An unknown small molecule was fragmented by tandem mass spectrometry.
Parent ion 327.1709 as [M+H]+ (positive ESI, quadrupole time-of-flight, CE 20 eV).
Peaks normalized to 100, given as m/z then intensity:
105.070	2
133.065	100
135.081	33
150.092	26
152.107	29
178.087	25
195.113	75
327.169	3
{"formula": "C19H22N2O3", "smiles": "COc1cccc(CCNC(=O)NC2c3ccccc3CC2O)c1"}
